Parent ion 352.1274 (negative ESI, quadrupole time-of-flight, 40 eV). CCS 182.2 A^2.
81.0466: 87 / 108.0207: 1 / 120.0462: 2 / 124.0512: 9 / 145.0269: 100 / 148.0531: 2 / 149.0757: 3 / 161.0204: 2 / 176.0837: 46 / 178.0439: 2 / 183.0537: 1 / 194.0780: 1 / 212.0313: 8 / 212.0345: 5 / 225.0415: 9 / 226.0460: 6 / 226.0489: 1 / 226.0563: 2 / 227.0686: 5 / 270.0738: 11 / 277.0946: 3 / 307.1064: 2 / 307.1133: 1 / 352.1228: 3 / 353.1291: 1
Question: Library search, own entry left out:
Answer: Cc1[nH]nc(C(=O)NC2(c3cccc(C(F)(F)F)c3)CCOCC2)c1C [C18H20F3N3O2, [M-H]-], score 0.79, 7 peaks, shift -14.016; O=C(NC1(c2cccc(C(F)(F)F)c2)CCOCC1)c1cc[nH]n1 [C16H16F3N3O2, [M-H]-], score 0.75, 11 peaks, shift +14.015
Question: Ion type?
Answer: [M-H]-
Question: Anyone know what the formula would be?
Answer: C17H18F3N3O2
Question: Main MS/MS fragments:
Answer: 227.0686 C12H10F3O-; 225.0415 C11H6F3NO-; 212.0345 C10H5F3NO-; 145.0269 C7H4F3-; 124.0512 C5H6N3O-
Question: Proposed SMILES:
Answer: c1cc(C(F)(F)F)cc(C2(NC(=O)c3cnn(C)c3)CCOCC2)c1
